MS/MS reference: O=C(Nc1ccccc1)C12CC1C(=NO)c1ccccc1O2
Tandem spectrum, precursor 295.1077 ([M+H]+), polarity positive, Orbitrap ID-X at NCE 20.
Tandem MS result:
strong (>30%): 130.0650 [C9H8N+] 131.0490 [C9H7O+] 158.0600 [C10H8NO+] 159.0679 [C10H9NO+] 176.0708 [C10H10NO2+] 295.1087 [C17H15N2O3+]
medium (5-30%): 120.0443 [C7H6NO+] 132.0443 [C8H6NO+] 174.0552 [C10H8NO2+] 202.0501 [C11H8NO3+] 249.1027 [C16H13N2O+] 277.0982 [C17H13N2O2+] 278.1060 [C17H14N2O2+]
weak (<5%): 144.0444 [C9H6NO+] 146.0601 [C9H8NO+] 183.0556 [C11H7N2O+] 185.0477 [C11H7NO2+] 235.0874 [C15H11N2O+] 259.0874 [C17H11N2O+]
